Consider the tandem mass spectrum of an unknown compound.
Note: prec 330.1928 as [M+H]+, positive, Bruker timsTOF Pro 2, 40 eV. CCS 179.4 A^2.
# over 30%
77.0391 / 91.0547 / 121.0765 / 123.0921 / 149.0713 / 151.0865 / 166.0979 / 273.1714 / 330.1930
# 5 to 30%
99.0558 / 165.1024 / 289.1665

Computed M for [M+H]+: 330.1928 - 1.0073 = 329.1855
Of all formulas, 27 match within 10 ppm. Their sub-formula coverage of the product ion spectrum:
C17H23N5O2 +1.1 ppm, 89%
C14H24FN5O3 -2.4 ppm, 87%
C15H28N3O3P -4.0 ppm, 76%
C14H27N5O2S -9.2 ppm, 76%
C17H23N5O2 was retained as the molecular formula: +1.1 ppm, RDBE 9, best fragment agreement.
Reading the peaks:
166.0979 C8H12N3O+, loss of C9H12N2O
151.0865 C8H11N2O+, loss of C9H13N3O
149.0713 C8H9N2O+, loss of C9H15N3O
121.0765 C7H9N2+, loss of C10H15N3O2
77.0391 C6H5+, loss of C11H19N5O2
Which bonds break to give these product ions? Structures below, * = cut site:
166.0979 *NC(=O)c1cc(CC)nnc1C
151.0865 *C(=O)c1cc(CC)nnc1C
149.0713 *C(=O)c1cc(CC)nnc1C
121.0765 *c1cc(CC)nnc1C
Candidate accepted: CCc1cc(C(=O)NC2CCC(Cc3nnc(C)o3)C2)c(C)nn1, C17H23N5O2.
